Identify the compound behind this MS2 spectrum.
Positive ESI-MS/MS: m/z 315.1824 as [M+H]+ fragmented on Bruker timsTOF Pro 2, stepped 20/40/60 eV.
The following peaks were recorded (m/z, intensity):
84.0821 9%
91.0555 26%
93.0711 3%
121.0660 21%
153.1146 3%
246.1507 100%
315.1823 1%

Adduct [M+H]+ -> M = 315.1824 - 1.0073 = 314.1751 Da
Taking C17H22N4O2 from the 27 candidates at 10 ppm (+2.7 ppm error, RDBE 9).
Key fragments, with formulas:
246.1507 C15H20NO2+, loss of C2H3N3
153.1146 C7H13N4+, loss of C10H10O2
121.0660 C8H9O+, loss of C9H14N4O
91.0555 C7H7+, loss of C10H16N4O2; benzyl/tropylium
84.0821 C5H10N+, loss of C12H13N3O2
Here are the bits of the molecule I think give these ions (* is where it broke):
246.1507 *CC1CCCN1C(=O)CCc1ccccc1OC
153.1146 *N1CCCC1Cn1ccnn1
121.0660 *Cc1ccccc1OC
91.0555 *Cc1ccccc1*
On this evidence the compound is 3-(2-methoxyphenyl)-1-[(2S)-2-[(1H-1,2,3-triazol-1-yl)methyl]pyrrolidin-1-yl]propan-1-one (C17H22N4O2), SMILES c1ccc(CCC(=O)N2CCCC2Cn2ccnn2)c(OC)c1.
